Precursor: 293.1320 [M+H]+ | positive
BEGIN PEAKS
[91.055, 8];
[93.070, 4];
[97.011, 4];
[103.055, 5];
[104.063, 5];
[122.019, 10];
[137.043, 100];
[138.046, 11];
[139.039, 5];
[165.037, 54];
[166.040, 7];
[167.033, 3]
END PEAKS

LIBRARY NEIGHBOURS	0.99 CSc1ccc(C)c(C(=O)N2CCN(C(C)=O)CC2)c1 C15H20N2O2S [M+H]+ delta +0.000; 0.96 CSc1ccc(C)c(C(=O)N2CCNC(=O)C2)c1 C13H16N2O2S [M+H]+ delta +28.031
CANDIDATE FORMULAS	C15H20N2O2S (+0.6 ppm), C23H16 (-1.6 ppm), C12H18F2N2O4 (+4.3 ppm), C17H21ClO2 (+5.9 ppm); 30 CHNOPSFCl formulas within 10 ppm
FORMULA	C15H20N2O2S
NAME	2-methyl-5-(methylsulfanyl)-N-(2-oxoazepan-3-yl)benzamide
SMILES	CSc1ccc(C)c(C(=O)NC2CCCCNC2=O)c1
INSTRUMENT	Bruker timsTOF Pro 2
COLLISION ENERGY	40 eV
CCS	170.8
